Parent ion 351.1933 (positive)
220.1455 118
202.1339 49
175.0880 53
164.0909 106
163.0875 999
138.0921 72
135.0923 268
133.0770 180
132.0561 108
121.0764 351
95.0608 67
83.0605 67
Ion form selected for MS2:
[M+H]+
Which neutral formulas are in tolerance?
C19H22N6O (+1.5 ppm), C14H28FN4O3P (-6.5 ppm), C13H26F4N2O4 (+9.0 ppm); 43 CHNOPSFCl formulas within 10 ppm
Which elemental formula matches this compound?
C19H22N6O
Present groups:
lactam, nitrile, pyridine, imidazole
Suggested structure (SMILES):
Cn1ccnc1C1C(CNc2cccnc2C#N)CCC(=O)N1C1CC1
Instrument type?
Bruker timsTOF Pro 2
Energy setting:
40 eV
CCS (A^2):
180.5
